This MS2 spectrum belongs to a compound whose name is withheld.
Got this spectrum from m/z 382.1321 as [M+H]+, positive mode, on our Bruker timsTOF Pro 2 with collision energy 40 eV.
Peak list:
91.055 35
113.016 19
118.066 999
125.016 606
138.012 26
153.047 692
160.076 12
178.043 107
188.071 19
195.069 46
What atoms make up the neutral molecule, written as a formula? C21H20ClN3O2. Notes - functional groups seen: amide, benzene ring, aryl chloride. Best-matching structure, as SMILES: CC(=O)N1c2ccccc2CC1c1nc(C(C)(C)c2ccc(Cl)cc2)no1.
